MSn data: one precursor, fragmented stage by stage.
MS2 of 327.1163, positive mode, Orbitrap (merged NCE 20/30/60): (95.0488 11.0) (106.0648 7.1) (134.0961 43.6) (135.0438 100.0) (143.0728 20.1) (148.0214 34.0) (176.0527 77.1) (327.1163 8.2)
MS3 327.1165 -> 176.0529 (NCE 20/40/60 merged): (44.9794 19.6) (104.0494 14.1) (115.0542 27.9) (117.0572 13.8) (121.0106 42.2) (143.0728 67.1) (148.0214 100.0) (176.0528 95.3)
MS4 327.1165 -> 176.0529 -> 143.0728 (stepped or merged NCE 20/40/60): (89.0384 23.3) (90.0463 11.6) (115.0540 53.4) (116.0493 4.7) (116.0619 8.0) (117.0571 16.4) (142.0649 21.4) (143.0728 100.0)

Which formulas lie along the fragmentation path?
C18H19N2O2S+ -(C8H9NO2)-> C10H10NS+ -(HS)-> C10H9N+
adduct	[M+H]+
formula	C18H18N2O2S
smiles	COc1ccccc1C(=O)NC(=S)N1CCCc2ccccc21
